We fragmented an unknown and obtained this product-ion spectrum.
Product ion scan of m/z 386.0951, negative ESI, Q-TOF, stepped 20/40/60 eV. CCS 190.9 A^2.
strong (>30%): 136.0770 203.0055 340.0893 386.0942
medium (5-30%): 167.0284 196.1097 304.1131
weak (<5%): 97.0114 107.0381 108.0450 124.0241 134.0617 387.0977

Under [M+HCOO]-, neutral M equals 386.0951 - 44.9982 = 341.0969 Da.
Taking C15H20ClN3O2S from the 78 candidates at 10 ppm (+1.2 ppm error, RDBE 7).
Key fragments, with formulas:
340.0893 C15H19ClN3O2S-, loss of formic acid from the adduct (CH2O2)
304.1131 C15H18N3O2S-, loss of CH3ClO2
203.0055 C7H8ClN2OS-, loss of C9H13NO3
196.1097 C9H14N3O2-, loss of C7H7ClO2S
167.0284 C7H7N2OS-, loss of C9H14ClNO3
136.0770 C8H10NO-, loss of C8H11ClN2O3S
97.0114 C5H5S-, loss of C11H16ClN3O4
Observed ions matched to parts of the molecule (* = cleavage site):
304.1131 *c1ccc(CCNC(=O)NC23CCCCC2NC(=O)C3)s1
203.0055 *NC(=O)NCCc1ccc(Cl)s1
196.1097 *NC(=O)NC12CCCCC1NC(=O)C2
167.0284 *NC(=O)NCCc1ccc(*)s1
Compound: C1CCC2NC(=O)CC2(NC(=O)NCCc2ccc(Cl)s2)C1; Formula: C15H20ClN3O2S
